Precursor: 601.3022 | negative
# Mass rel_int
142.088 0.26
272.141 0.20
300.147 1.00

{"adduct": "[2M-H]-", "formula": "C15H19N5O2", "fragments": "300.147 C15H18N5O2-, 142.088 C7H12NO2-", "smiles": "O1CCCC(CC(=O)NCc2ccc(-c3nnn[nH]3)cc2)C1", "name": "2-(oxan-3-yl)-N-{[4-(1H-1,2,3,4-tetrazol-5-yl)phenyl]methyl}acetamide", "instrument": "Bruker timsTOF Pro 2", "collision_energy": "stepped 20/40/60 eV", "ccs": "246.1"}
